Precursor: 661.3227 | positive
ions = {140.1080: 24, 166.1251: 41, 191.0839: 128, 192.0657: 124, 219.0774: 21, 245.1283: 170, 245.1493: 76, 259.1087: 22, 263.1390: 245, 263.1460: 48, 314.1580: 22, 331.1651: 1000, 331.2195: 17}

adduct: [2M+H]+
formula: C18H22N2O4
fragments: 331.1651 C18H23N2O4+, 263.1390 C14H19N2O3+, 245.1283 C14H17N2O2+, 192.0657 C10H10NO3+
smiles: CC1(C)CN(C(=O)C2CC2)CCN1C(=O)c1cccc(C(=O)O)c1
instrument: Bruker timsTOF Pro 2
collision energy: 40 eV
ccs: 246.7
